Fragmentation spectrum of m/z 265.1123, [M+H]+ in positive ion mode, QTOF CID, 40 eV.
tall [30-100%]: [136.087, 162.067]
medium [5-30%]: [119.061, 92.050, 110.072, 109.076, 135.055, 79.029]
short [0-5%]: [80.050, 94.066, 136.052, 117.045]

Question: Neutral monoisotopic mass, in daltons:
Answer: 264.1045
Question: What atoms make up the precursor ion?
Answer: C12H17N4OS+
Question: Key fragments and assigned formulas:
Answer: 162.067 C8H8N3O+, 136.087 C7H10N3+, 119.061 C7H7N2+
Question: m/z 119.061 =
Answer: C7H7N2+
Question: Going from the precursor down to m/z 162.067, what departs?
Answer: C4H9NS
Question: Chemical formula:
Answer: C12H16N4OS
Question: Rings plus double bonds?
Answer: 7
Question: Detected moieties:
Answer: urea; thioether
Question: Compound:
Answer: 1-(6-cyclopropylpyridazin-3-yl)-3-[(thietan-3-yl)methyl]urea
Question: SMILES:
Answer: C1(c2ccc(NC(=O)NCC3CSC3)nn2)CC1
